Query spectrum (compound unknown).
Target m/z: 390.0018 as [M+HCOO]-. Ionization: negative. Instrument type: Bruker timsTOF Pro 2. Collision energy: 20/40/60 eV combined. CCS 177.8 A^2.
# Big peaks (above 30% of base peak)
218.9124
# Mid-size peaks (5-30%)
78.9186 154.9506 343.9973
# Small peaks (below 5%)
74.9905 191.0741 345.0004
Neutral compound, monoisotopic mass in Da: 345.0034
Assign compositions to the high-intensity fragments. 343.9973 C13H15BrNO3S-, 218.9124 C6H4BrO2S-, 78.9186 Br-
Annotation, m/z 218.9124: C6H4BrO2S-
Candidate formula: C13H16BrNO3S
Please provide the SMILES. C=C(C)CNC(=O)CCS(=O)(=O)c1cccc(Br)c1
What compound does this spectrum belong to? 3-(3-bromobenzenesulfonyl)-N-(2-methylprop-2-en-1-yl)propanamide
